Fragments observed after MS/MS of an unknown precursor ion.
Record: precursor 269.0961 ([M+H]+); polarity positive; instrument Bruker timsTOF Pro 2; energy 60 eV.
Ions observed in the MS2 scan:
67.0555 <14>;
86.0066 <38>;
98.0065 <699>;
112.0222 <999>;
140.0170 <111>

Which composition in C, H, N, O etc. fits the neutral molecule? C12H16N2O3S. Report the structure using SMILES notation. C(Cc1nccs1)C(=O)NC1CCC(C(=O)O)C1.
